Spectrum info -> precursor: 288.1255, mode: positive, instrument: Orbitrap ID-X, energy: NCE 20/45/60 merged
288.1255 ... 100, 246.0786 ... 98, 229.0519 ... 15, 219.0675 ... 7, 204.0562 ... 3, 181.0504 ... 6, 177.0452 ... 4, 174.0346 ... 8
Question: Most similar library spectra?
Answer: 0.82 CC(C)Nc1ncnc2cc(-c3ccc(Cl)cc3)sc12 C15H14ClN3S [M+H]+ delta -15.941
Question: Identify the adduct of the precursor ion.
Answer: [M+H]+
Question: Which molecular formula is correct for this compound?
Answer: C14H14FN5O
Question: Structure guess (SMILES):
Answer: CC(C)Oc1ccc(-c2[nH]nc3ncnc(N)c23)cc1F
